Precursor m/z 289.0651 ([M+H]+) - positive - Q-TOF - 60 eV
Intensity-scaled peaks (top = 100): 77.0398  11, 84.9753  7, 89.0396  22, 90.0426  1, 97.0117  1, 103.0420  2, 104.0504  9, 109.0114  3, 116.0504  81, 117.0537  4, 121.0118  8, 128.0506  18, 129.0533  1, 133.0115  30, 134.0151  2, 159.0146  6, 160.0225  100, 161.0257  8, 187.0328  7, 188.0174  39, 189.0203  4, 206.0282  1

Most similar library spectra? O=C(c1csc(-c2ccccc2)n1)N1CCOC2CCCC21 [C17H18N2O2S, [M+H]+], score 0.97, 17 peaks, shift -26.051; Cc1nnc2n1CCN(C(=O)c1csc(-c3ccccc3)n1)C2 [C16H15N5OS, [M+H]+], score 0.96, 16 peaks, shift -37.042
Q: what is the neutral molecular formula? C14H12N2O3S
Annotated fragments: 188.0174 C10H6NOS+, 187.0328 C10H7N2S+, 160.0225 C9H6NS+, 159.0146 C9H5NS+, 77.0398 C6H5+
Suggested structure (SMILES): O=C(NC1(C(=O)O)CC1)c1csc(-c2ccccc2)n1
